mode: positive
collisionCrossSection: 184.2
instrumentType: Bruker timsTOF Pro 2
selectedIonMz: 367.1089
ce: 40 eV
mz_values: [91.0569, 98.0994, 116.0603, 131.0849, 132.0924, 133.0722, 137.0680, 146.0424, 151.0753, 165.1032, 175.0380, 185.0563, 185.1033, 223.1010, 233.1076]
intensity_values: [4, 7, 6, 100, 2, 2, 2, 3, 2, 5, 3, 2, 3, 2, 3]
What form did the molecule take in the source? [M+Na]+. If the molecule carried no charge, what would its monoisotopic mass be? 344.1195. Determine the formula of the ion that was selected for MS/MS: C18H20N2NaO3S+. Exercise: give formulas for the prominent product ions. 131.0849 C10H11+. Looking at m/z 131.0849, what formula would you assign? C10H11+. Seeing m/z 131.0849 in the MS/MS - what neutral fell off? C8H9N2NaO3S. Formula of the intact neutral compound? C18H20N2O3S. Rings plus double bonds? 10. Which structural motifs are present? amide; sulfonamide; benzene ring. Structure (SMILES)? CC(=O)Nc1ccc(S(=O)(=O)NC2CCc3cc(C)ccc32)cc1.
